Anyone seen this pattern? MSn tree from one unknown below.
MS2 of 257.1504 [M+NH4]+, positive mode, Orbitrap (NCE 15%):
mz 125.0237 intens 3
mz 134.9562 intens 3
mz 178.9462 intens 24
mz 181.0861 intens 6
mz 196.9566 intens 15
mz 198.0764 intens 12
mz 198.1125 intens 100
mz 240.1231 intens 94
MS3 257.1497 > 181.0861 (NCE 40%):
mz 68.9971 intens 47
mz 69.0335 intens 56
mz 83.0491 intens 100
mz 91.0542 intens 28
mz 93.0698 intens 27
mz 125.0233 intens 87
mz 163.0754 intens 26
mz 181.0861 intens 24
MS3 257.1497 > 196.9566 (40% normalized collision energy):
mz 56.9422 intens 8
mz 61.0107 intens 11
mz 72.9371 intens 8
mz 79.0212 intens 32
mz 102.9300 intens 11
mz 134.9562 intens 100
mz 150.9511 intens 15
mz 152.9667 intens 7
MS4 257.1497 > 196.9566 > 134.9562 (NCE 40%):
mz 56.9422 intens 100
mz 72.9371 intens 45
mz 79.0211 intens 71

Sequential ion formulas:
C12H21N2O4+ -(C2H8N2O)-> C10H13O3+
FORMULA: C12H17NO4
SMILES: COc1cc(C(NC(C)=O)C(C)C)oc(=O)c1
NAME: Campyrone C
REPORTED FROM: Aspergillus niger
